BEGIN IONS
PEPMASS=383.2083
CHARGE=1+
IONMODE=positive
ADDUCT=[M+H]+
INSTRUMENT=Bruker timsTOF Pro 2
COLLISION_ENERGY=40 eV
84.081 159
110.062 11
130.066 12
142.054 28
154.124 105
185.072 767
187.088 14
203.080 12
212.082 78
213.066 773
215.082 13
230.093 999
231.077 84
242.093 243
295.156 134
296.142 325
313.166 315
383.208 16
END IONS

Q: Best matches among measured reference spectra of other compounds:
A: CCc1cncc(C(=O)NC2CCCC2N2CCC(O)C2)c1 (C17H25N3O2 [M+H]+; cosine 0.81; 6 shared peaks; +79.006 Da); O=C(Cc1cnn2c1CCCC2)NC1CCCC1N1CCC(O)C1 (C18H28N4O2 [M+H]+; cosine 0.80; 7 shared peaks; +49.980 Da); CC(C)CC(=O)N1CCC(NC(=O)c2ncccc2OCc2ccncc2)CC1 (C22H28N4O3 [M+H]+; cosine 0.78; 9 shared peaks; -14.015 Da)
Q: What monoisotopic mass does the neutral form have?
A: 382.2005
Q: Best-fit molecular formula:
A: C21H26N4O3
Q: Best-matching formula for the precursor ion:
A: C21H27N4O3+
Q: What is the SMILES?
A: n1(-c2ccccc2)nc(C(=O)N2CCCC(NC(=O)C(C)C)C2)c(=O)cc1C
